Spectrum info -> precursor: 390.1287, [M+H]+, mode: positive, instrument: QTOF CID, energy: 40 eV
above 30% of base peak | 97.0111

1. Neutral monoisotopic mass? 389.1209
2. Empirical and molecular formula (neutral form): C19H20FN3O3S
3. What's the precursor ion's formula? C19H21FN3O3S+
4. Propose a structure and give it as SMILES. c1cc(F)ccc1N(Cc1cccs1)C(=O)CN1C(=O)NC(C)(CC)C1=O
5. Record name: 2-(4-ethyl-4-methyl-2,5-dioxoimidazolidin-1-yl)-N-(4-fluorophenyl)-N-[(thiophen-2-yl)methyl]acetamide
